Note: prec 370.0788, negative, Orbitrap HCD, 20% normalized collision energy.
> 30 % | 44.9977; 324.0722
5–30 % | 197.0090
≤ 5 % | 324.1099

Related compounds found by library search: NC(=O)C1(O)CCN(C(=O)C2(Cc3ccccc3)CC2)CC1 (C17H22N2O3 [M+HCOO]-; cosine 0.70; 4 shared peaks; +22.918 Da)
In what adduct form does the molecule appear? [M+HCOO]-
Formula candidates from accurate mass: C12H15ClF3N3O2 (+0.3 ppm), C17H18Cl2FN (+1.7 ppm), C16H12FN5S (+2.6 ppm), C9H20N5O2PS2 (+3.1 ppm); 32 CHNOPSFCl formulas within 5 ppm
Candidate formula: C12H15ClF3N3O2
Which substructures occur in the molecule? amide, pyrazole, trifluoromethyl, aryl chloride
Inferred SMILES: n1c(C(F)(F)F)c(Cl)c(C)n1CC(=O)NCC1CCCO1
